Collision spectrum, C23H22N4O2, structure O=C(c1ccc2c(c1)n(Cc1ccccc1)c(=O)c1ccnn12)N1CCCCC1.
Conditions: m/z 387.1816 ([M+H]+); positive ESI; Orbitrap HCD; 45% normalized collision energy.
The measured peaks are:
69.0696 34 <C5H9+> | 84.0806 3 <C5H10N+> | 91.0540 100 <C7H7+> | 112.0755 27 <C6H10NO+> | 212.0456 7 <C11H6N3O2+> | 248.0820 7 | 296.1271 2 <C16H16N4O2+> | 302.0928 81 <C18H12N3O2+> | 309.1353 4 <C17H17N4O2+> | 387.1820 7 <C23H23N4O2+>
